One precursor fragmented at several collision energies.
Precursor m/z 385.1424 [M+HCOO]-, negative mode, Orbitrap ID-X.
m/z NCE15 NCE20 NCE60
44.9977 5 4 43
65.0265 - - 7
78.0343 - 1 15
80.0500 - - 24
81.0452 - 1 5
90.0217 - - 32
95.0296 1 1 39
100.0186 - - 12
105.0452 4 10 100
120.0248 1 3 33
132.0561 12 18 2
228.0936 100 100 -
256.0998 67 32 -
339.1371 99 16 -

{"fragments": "339.1371 C17H16FN6O-; 256.0998 C13H11FN5-; 120.0248 C7H3FN-; 95.0296 C6H4F-; 80.0500 C5H6N-; 78.0343 C5H4N-", "formula": "C17H17FN6O", "smiles": "Cn1cc(-c2cn(C(C(=O)NC3CC3)c3ccc(F)cc3)nn2)cn1"}
